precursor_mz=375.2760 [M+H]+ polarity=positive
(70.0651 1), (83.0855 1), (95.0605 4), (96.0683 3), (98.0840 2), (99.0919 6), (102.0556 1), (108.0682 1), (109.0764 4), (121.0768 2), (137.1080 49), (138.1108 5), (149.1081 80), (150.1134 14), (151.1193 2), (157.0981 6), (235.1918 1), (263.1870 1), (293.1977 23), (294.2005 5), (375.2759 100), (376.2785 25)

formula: C21H34N4O2
precursor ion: C21H35N4O2+
rdbe: 7
smiles: C1CCCCC1OCC(=O)N1CCN(Cc2c(C)nc3n2CCCC3)CC1
name: 2-(cyclohexyloxy)-1-[4-({2-methyl-5H,6H,7H,8H-imidazo[1,2-a]pyridin-3-yl}methyl)piperazin-1-yl]ethan-1-one
instrument: Bruker timsTOF Pro 2
collision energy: 20/40/60 eV combined
ccs: 202.6
